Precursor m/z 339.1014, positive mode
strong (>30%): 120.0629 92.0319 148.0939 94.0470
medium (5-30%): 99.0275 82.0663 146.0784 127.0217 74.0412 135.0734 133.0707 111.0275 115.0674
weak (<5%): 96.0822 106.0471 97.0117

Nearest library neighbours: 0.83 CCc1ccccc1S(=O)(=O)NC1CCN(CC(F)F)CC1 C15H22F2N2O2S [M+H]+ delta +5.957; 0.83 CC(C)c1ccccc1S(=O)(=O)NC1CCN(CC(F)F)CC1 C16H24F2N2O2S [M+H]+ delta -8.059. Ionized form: [M+H]+. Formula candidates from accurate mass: C13H20F2N2O2S2 (+2.1 ppm), C14H20ClFO6 (+2.6 ppm), C19H10N6O (+7.4 ppm); 93 CHNOPSFCl formulas within 10 ppm. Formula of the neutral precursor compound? C13H20F2N2O2S2. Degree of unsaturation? 4. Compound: N-[1-(2,2-difluoroethyl)piperidin-4-yl]-4,5-dimethylthiophene-2-sulfonamide. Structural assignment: C(F)(F)CN1CCC(NS(=O)(=O)c2cc(C)c(C)s2)CC1. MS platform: Bruker timsTOF Pro 2. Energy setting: 60 eV. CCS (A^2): 174.2.
